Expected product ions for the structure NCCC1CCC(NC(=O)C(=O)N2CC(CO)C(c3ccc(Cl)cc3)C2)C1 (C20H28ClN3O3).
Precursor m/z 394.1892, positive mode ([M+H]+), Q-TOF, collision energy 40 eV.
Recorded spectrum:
95.0861|80; 112.1124|37; 125.0158|14; 138.0911|31; 141.0687|9; 142.0764|25; 151.0313|32; 155.1177|13; 165.0465|37; 175.0322|7; 177.0474|100; 194.0710|16; 212.0815|17; 212.0861|16; 238.0641|31; 283.0888|7
